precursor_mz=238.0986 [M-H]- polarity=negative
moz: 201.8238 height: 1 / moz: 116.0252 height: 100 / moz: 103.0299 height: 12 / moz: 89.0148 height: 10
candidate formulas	C14H13N3O (+0.1 ppm), C11H14FN3O2 (-4.7 ppm), C12H18NO2P (-6.9 ppm), C13H18ClNO (-7.6 ppm), C8H15F2N3O3 (-9.5 ppm); 11 CHNOPSFCl formulas within 10 ppm
formula	C14H13N3O
precursor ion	C14H12N3O-
fragments	116.0252 C6H2N3-; 103.0299 C6H3N2-; 89.0148 C5HN2-
smiles	N#Cc1ccc(NC(CO)c2ccccc2)nc1
instrument	Bruker timsTOF Pro 2
collision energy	60 eV
ccs	168.6
